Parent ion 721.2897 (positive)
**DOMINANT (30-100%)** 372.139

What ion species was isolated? [2M+Na]+
neutral_monoisotopic_mass: 349.1489
What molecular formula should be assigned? C19H21F2NO3
Instrument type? Bruker timsTOF Pro 2
Energy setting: 20 eV
CCS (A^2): 260.7
